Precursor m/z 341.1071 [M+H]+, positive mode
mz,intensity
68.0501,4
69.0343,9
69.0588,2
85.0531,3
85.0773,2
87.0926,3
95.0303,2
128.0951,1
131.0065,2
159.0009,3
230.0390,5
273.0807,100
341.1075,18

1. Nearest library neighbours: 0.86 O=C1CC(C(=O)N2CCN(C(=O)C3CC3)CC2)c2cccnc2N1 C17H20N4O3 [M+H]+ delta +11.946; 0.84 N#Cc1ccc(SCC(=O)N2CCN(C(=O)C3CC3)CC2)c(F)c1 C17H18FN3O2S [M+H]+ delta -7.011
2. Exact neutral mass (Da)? 340.0990
3. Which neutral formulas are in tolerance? C11H22Cl2N6S (-1.6 ppm), C16H18ClFN2O3 (+2.4 ppm), C13H22Cl2F4O (+4.2 ppm), C9H14F6N4O3 (+8.3 ppm), C12H14F2N8S (-9.4 ppm); 88 CHNOPSFCl formulas within 10 ppm
4. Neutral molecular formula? C16H18ClFN2O3
5. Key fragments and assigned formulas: 273.0807 C12H15ClFN2O2+, 159.0009 C7H5ClFO+, 85.0531 C4H7NO+, 69.0343 C4H5O+, 68.0501 C4H6N+
6. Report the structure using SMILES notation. O=C(COc1cccc(Cl)c1F)N1CCN(C(=O)C2CC2)CC1
7. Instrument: Bruker timsTOF Pro 2
8. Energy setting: stepped 20/40/60 eV
9. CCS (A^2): 177.7
